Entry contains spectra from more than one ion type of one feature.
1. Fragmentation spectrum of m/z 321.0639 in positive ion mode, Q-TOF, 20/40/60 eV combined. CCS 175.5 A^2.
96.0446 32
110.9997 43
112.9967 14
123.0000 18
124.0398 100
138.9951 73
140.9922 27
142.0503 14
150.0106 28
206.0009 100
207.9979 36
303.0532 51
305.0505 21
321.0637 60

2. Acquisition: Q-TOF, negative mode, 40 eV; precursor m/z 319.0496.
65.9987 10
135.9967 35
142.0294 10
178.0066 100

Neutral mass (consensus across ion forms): 320.0566 from 321.0639 as [M+H]+; 320.0569 from 319.0496 as [M-H]-
What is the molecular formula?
C15H13ClN2O4
Fragmentation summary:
from the [M+H]+ precursor, 303.0532 C15H12ClN2O3+, 206.0009 C10H5ClNO2+, 124.0398 C6H6NO2+, 110.9997 C6H4Cl+, 96.0446 C5H6NO+
Common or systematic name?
1-[5-(3-chlorophenyl)-1,2-oxazole-3-carbonyl]pyrrolidine-3-carboxylic acid
What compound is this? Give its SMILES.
C1(C(=O)O)CCN(C(=O)c2cc(-c3cccc(Cl)c3)on2)C1
